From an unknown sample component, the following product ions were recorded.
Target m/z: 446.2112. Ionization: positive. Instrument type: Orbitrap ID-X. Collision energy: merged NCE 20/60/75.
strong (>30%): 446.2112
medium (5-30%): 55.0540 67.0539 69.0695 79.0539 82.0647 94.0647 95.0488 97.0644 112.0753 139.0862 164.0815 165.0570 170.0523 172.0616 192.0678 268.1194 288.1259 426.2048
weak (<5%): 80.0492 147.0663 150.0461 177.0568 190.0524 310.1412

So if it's [M+H]+, the molecule itself is 446.2112 - 1.0073 = 445.2039 Da.
Considering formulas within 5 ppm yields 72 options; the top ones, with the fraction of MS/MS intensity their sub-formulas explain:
C21H25F2N7O2 +0.3 ppm, 100%
C22H29FN5O2P -0.8 ppm, 100%
C23H31N3O4S +0.9 ppm, 87%
C23H29ClFN5O -1.2 ppm, 98%
C18H26F3N7O3 -2.2 ppm, 87%
Candidate C21H25F2N7O2 preferred (+0.3 ppm, RDBE 12); candidates such as C22H29FN5O2P achieve the same coverage only with more heteroatom kinds.
Product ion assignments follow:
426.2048 C21H25FN7O2+, loss of hydrogen fluoride (FH)
268.1194 C14H14N5O+, loss of C7H12F2N2O
97.0644 C6H9O+, loss of C15H17F2N7O
79.0539 C6H7+, loss of C15H19F2N7O2
67.0539 C5H7+, loss of C16H19F2N7O2
So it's Nc1cc(C(F)F)c(-c2nc(N3C4CCC3COC4)nc(N3C4CCC3COC4)n2)cn1, which fits C21H25F2N7O2.
FYI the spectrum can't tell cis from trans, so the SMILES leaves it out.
